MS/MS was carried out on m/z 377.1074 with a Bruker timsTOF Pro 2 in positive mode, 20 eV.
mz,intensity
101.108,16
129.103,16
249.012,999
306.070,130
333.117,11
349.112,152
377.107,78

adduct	[M+H]+
formula	C19H18ClFN2O3
name	4-[5-chloro-2-(4-fluorophenoxy)benzoyl]-3-methyl-1,4-diazepan-2-one
smiles	CC1C(=O)NCCCN1C(=O)c1cc(Cl)ccc1Oc1ccc(F)cc1
